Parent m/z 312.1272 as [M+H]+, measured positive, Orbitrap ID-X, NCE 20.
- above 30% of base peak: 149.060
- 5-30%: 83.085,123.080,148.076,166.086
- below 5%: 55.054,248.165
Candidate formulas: C13H15F2N5O2 (+1.7 ppm), C10H16F3N5O3 (-1.9 ppm), C15H21NO4S (+2.6 ppm), C17H23Cl2N (-2.7 ppm), C8H16ClF2N9 (+4.5 ppm); 16 CHNOPSFCl formulas within 5 ppm
Anyone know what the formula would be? C15H21NO4S
Formula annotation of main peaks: 166.086 C9H12NO2+, 149.060 C9H9O2+, 123.080 C8H11O+
Write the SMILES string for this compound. COc1ccc(C(=O)NS(=O)(=O)C2CCCCC2)c(C)c1
